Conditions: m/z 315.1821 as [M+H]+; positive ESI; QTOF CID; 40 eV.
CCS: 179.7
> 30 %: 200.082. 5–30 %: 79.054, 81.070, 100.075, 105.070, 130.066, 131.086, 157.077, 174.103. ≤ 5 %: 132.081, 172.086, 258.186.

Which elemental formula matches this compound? C17H22N4O2
Loss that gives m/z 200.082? C6H13NO
Proposed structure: Cc1cn(-c2ccccc2)nc1NC(=O)NC(CCO)C1CC1
